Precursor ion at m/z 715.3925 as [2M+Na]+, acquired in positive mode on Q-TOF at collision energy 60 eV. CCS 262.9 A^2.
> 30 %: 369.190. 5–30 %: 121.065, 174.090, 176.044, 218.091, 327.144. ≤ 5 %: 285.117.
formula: C18H26N4O3
groups: methoxy; urea; benzene ring
name: 1-[(4-methoxyphenyl)methyl]-1-methyl-3-{3-[3-(propan-2-yl)-1,2,4-oxadiazol-5-yl]propyl}urea
smiles: COc1ccc(CN(C)C(=O)NCCCc2nc(C(C)C)no2)cc1
